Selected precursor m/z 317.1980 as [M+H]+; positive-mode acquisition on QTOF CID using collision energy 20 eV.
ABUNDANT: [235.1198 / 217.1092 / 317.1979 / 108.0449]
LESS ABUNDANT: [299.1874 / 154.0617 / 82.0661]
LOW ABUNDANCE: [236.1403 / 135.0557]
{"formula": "C17H24N4O2", "name": "N-(2-cyclohexyl-1,5-dimethyl-3-oxo-2,3-dihydro-1H-pyrazol-4-yl)-1-methyl-1H-pyrrole-2-carboxamide", "smiles": "O=C(Nc1c(C)n(C)n(C2CCCCC2)c1=O)c1cccn1C"}
